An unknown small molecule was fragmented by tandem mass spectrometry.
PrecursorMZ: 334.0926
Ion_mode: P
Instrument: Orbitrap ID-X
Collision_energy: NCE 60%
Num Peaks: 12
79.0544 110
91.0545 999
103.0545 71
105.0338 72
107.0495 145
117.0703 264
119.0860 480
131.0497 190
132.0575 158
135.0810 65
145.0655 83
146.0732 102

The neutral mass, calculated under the [M+H]+ assumption, is 334.0926 - 1.0073 = 333.0853 Da.
Formula: C14H17F2NO4S, +2.1 ppm, RDBE 6 (one of 36 candidates at 5 ppm).
Subformula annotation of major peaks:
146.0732 C10H10O+, loss of C4H8F2NO3S
132.0575 C9H8O+, loss of C5H10F2NO3S
131.0497 C9H7O+, loss of C5H11F2NO3S
119.0860 C9H11+, loss of C5H7F2NO4S
117.0703 C9H9+, loss of C5H9F2NO4S
107.0495 C7H7O+, loss of C7H11F2NO3S
105.0338 C7H5O+, loss of C7H13F2NO3S
91.0545 C7H7+, loss of C7H11F2NO4S; benzyl/tropylium
79.0544 C6H7+, loss of C8H11F2NO4S
Bond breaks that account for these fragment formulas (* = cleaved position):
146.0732 *c1cccc2c1OC(C)(C)C2
Which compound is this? 3-(difluoromethoxy)-1-[(2,2-dimethyl-2,3-dihydro-1-benzofuran-7-yl)sulfonyl]azetidine, C14H17F2NO4S, SMILES CC1(C)Cc2cccc(S(=O)(=O)N3CC(OC(F)F)C3)c2O1.
